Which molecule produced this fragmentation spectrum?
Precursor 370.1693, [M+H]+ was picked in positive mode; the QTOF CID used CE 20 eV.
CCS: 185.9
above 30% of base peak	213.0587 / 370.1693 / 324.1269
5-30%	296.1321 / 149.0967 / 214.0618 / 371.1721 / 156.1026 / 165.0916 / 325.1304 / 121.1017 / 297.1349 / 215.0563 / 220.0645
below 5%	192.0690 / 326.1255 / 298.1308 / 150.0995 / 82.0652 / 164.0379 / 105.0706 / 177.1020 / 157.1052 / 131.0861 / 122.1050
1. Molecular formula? C18H27NO5S
2. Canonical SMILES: CCOC(=O)C1CCN(S(=O)(=O)c2ccc(OCC)c(C)c2C)CC1
